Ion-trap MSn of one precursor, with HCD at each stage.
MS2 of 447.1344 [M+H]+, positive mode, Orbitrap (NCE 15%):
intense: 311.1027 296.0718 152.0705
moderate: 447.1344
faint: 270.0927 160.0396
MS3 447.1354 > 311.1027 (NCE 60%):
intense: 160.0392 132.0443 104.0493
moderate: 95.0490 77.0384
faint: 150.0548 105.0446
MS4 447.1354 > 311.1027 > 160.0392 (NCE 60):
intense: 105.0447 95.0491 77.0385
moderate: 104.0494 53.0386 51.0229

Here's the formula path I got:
C25H20FN2O5+ -(C8H5FO)-> C17H15N2O4+ -(C8H9NO2)-> C9H6NO2+
formula	C25H19FN2O5
smiles	O=C(Cc1ccc(F)cc1)Nc1c(C(=O)Nc2ccc3c(c2)OCCO3)oc2ccccc12
